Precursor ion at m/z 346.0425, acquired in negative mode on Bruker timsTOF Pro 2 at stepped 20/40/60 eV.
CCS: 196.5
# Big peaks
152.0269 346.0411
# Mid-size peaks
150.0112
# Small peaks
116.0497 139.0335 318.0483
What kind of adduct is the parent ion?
[M-H]-
Neutral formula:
C16H14ClN3O2S
The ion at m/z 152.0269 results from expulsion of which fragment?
C8H6N2O2S
Structure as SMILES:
O=C(Nc1nc(C2CC2)cs1)C(=O)N1CCc2cc(Cl)ccc21
